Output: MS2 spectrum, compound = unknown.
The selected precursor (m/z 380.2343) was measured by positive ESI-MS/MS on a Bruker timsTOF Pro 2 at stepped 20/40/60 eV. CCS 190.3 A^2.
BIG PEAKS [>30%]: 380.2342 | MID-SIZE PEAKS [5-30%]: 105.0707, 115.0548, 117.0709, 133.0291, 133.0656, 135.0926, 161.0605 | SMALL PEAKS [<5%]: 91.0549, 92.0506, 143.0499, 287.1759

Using [M+H]+, the arithmetic 380.2343 - 1.0073 gives 379.2270 Da for M.
Formula: C23H29N3O2, +2.8 ppm, RDBE 11 (one of 35 candidates at 10 ppm).
The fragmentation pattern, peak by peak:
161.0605 C10H9O2+, loss of C13H21N3
135.0926 C8H11N2+, loss of C15H19NO2
133.0656 C9H9O+, loss of C14H21N3O
133.0291 C8H5O2+, loss of C15H25N3
117.0709 C9H9+, loss of C14H21N3O2
115.0548 C9H7+, loss of C14H23N3O2
105.0707 C8H9+, loss of C15H21N3O2
Annotation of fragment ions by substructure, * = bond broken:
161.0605 *C(=O)c1ccccc1OC1CC1
135.0926 *CN(C)Cc1cccnc1
133.0656 *c1ccccc1OC1CC1
What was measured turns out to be CN(Cc1cccnc1)CC1CCCN(C(=O)c2ccccc2OC2CC2)C1, i.e. C23H29N3O2.
A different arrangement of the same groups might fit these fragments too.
